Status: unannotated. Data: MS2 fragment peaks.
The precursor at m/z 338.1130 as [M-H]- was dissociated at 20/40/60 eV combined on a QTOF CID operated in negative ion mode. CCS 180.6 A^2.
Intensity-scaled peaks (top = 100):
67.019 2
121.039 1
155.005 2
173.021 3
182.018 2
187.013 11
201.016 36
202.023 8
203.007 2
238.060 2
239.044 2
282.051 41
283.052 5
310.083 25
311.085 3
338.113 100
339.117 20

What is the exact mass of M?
339.1195
Molecular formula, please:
C16H16F3N3O2
Name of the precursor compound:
3-(5-{[1,1'-bi(cyclobutane)]-1-yl}-1,2,4-oxadiazol-3-yl)-6-(trifluoromethyl)-1,2-dihydropyridin-2-one
Proposed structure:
O=c1[nH]c(C(F)(F)F)ccc1-c1noc(C2(C3CCC3)CCC2)n1
